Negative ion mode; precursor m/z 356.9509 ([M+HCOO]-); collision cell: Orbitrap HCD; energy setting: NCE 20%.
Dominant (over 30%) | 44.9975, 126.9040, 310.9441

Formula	C8H10ClIN2O
Smiles	n1cc(Cl)c(I)cc1NC(C)CO
